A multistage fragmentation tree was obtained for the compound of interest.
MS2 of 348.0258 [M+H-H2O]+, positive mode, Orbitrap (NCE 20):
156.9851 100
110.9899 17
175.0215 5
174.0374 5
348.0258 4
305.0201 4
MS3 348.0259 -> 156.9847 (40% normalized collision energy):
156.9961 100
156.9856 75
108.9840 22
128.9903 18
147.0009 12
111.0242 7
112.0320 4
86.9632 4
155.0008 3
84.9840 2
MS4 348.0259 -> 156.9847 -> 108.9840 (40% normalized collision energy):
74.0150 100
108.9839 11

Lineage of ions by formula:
C17H12ClFNO2S+ -(C10H9NOS)-> C7H3ClFO+ -(CHFO)-> C6H2Cl+
1. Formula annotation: C17H13ClFNO3S
2. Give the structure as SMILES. O=C(NCC(O)c1ccc(-c2ccsc2)o1)c1c(F)cccc1Cl
